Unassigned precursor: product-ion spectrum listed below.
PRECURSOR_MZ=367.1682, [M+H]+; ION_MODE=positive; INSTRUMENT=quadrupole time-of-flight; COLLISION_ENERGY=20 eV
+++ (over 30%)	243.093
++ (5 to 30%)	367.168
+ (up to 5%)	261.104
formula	C19H19FN6O
smiles	O=C(c1nn(-c2cccc(F)c2)c2c1CCCC2)N1CCn2ncnc2C1
